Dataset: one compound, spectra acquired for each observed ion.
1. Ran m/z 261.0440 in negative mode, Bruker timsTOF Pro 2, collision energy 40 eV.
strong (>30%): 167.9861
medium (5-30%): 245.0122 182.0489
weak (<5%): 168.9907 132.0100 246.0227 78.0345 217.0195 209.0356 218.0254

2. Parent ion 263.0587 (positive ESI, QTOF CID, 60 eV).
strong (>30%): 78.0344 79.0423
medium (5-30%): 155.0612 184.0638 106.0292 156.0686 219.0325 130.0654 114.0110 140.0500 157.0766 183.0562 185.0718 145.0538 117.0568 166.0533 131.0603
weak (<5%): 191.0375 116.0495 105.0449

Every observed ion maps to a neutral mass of 262.0513 from 261.0440 as [M-H]-; 262.0514 from 263.0587 as [M+H]+.
Question: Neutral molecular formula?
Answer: C13H11ClN2O2
Question: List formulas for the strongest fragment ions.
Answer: from the [M-H]- precursor, 245.0122 C12H6ClN2O2-; 182.0489 C11H6N2O-; 167.9861 C7H3ClNO2-
Question: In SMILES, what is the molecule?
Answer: COc1cc(NC(=O)c2cccnc2)ccc1Cl
